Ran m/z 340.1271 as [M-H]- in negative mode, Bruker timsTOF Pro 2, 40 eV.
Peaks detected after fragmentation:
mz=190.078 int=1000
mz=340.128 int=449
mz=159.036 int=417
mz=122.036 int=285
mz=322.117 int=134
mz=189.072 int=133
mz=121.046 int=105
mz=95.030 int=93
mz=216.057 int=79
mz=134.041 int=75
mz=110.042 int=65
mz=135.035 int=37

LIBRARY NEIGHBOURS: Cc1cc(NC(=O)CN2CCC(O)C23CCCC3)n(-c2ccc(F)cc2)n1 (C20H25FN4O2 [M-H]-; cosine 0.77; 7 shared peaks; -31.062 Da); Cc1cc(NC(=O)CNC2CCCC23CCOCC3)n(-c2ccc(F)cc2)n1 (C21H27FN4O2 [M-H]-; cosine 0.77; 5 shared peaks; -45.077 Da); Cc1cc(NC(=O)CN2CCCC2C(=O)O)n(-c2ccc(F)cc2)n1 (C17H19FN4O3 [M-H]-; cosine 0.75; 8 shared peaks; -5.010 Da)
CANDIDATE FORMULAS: C19H17F2N3O (+1.2 ppm), C12H14F3N9 (+5.7 ppm), C14H23F3NO3P (-7.0 ppm), C12H22F2N3O4P (+8.1 ppm), C17H25ClNO2P (+9.5 ppm); 56 CHNOPSFCl formulas within 10 ppm
FORMULA: C19H17F2N3O
SMILES: Cc1cc(NC(=O)CCc2ccc(F)cc2)n(-c2ccc(F)cc2)n1
